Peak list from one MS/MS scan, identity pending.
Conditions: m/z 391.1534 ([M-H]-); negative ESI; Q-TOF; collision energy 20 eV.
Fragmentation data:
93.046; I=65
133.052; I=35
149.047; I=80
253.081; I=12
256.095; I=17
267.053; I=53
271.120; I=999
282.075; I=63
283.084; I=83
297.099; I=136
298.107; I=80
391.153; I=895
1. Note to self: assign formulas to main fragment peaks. 298.107 C18H12N5-, 297.099 C15H13N4O3-, 283.084 C14H11N4O3-, 271.120 C14H15N4O2-, 149.047 C6H5N4O-, 133.052 C6H5N4-, 93.046 C5H5N2-
2. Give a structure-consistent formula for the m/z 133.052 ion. C6H5N4-
3. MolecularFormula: C20H20N6O3
4. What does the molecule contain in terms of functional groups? amide, methoxy, benzene ring, pyridine
5. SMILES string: COc1ccc(C2C(C(=O)Nc3ccccn3)=C(C)Nc3ncnn32)cc1OC
